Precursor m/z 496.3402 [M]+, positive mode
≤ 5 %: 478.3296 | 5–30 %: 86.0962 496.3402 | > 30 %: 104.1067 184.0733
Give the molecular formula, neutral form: C24H51NO7P+. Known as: 1-Palmitoyl-sn-glycero-3-phosphocholine. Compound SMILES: CCCCCCCCCCCCCCCC(=O)OCC(O)COP(=O)(O)OCC[N+](C)(C)C. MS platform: Orbitrap ID-X. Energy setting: NCE 30.
